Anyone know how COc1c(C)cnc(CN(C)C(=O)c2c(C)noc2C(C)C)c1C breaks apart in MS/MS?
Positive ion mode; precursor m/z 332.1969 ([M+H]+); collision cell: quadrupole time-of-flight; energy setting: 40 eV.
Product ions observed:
71.050; 6
77.039; 6
82.029; 18
91.055; 3
93.070; 10
120.081; 38
150.092; 29
152.071; 100
